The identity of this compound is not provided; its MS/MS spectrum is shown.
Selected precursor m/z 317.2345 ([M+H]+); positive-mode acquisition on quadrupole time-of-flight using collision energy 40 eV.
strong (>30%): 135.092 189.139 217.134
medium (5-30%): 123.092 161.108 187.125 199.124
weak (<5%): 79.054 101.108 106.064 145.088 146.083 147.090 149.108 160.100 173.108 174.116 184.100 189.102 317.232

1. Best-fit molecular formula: C18H28N4O
2. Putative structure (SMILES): CCc1ccc(N2CCC(C(=O)N3CCN(C)CC3)CC2)nc1
3. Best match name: 1-[1-(5-ethylpyridin-2-yl)piperidine-4-carbonyl]-4-methylpiperazine
